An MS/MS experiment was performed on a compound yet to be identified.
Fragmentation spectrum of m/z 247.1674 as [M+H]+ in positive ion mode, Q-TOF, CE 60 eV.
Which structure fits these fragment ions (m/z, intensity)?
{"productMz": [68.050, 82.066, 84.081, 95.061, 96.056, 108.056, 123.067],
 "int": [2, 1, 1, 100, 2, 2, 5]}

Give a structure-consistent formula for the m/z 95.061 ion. C5H7N2+. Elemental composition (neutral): C12H18N6. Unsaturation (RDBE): 7. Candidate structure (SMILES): Cn1nccc1CN1CCCCC1c1nc[nH]n1.
